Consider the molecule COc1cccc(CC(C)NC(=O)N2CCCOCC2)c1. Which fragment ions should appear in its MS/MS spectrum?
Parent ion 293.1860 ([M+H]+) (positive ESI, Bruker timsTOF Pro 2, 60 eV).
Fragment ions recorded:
70.0299: 0.07 [C3H4NO+]
74.0609: 0.46 [C3H8NO+]
77.0394: 0.13 [C6H5+]
78.0476: 0.12 [C6H6+]
84.0449: 0.02 [C4H6NO+]
84.0819: 0.13 [C5H10N+]
91.0553: 0.72 [C7H7+]
94.0426: 0.04 [C6H6O+]
102.0923: 0.33 [C5H12NO+]
106.0419: 0.04 [C7H6O+]
108.0576: 0.03 [C7H8O+]
119.0503: 0.03 [C8H7O+]
121.0658: 1.00 [C8H9O+]
134.0729: 0.03 [C9H10O+]
